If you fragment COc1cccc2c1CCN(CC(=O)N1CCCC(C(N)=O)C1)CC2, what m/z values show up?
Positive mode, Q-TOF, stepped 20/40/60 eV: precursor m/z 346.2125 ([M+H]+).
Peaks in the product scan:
91.055 5 C7H7+
105.070 2 C8H9+
121.065 2 C8H9O+
129.070 2 C10H9+
131.050 2 C9H7O+
146.072 6 C8H8N3+
160.077 3 C10H10NO+
161.096 16 C11H13O+
175.100 3 C11H13NO+
190.124 100 C12H16NO+
346.214 55 C19H28N3O3+
